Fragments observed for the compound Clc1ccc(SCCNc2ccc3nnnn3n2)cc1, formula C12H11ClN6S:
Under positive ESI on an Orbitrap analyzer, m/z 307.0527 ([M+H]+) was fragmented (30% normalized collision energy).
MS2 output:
1) 171.003/999 C8H8ClS+
2) 142.972/650 C6H4ClS+
3) 54.034/454
4) 307.053/365 C12H12ClN6S+
5) 136.034/243 C8H8S+
6) 108.068/132
7) 140.040/83
